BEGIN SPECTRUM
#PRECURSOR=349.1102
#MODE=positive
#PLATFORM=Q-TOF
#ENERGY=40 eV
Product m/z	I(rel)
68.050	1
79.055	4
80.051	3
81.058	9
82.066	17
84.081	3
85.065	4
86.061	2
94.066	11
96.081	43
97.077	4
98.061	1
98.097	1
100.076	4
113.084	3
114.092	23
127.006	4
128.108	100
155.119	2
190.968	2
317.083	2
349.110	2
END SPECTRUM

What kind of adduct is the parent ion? [M+H]+
So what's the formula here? C13H21ClN4O3S
In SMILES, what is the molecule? COC1CC(CN(C)S(=O)(=O)c2cc(Cl)cnc2N)N(C)C1
